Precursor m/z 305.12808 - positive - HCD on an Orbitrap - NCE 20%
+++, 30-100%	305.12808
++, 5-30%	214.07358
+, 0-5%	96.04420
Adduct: [M+H]+
Formula: C19H16N2O2
Precursor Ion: C19H17N2O2+
Fragments: 214.07358 C12H10N2O2+
Smiles: c1cccc(COc2ccc(C(=O)Nc3cccnc3)cc2)c1
